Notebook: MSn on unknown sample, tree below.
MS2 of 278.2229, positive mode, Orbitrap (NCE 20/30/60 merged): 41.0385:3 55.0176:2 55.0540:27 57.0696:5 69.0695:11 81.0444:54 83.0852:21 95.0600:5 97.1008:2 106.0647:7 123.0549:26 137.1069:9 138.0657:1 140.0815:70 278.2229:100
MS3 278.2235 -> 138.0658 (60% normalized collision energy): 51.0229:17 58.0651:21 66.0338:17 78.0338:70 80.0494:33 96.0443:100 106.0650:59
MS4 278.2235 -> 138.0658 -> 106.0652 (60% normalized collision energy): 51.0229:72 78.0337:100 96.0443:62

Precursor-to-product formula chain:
C16H28N3O+ -(C10H20)-> C6H8N3O+
Q: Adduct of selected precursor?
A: [M+H]+
Q: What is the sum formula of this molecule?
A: C16H27N3O
Q: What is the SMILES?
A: CC1(C)CC(NC(=O)CCc2cn[nH]c2)CC(C)(C)C1
Q: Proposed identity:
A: 3-(1H-PYRAZOL-4-YL)-N-(3,3,5,5-TETRAMETHYLCYCLOHEXYL)PROPANAMIDE
